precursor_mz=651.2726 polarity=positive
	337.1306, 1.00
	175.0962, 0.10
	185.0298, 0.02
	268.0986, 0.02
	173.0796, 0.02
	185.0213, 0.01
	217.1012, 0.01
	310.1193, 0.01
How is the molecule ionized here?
[2M+Na]+
State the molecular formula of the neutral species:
C13H22N4O3S
Top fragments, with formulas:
337.1306 C13H22N4NaO3S+
Predicted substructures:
amide, sulfone, piperidine
Proposed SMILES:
CC(C)CS(=O)(=O)CC(=O)N1CCCC(n2cncn2)C1
Which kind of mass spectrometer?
Bruker timsTOF Pro 2
Which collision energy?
60 eV
Collision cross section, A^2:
236.8
